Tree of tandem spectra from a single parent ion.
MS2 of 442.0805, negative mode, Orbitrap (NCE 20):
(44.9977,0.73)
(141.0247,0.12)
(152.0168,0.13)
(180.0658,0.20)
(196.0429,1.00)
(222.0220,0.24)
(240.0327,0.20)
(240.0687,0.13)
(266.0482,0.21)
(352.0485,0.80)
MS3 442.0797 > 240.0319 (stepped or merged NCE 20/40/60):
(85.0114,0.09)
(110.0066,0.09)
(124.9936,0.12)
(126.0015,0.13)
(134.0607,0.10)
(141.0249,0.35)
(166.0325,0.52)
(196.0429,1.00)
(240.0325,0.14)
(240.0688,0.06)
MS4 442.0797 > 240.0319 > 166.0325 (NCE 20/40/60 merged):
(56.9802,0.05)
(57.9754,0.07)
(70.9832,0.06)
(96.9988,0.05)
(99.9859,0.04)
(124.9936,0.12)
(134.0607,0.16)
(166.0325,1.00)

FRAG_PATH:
C18H20NO10S- -(C8H10O6)-> C10H10NO4S- -(C2H2O3)-> C8H8NOS-
Ionized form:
[M+HCOO]-
What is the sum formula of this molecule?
C17H19NO8S
Putative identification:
Faropenem daloxate
2D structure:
Cc1oc(=O)oc1COC(=O)C1=C(C2CCCO2)SC2C(C(C)O)C(=O)N12
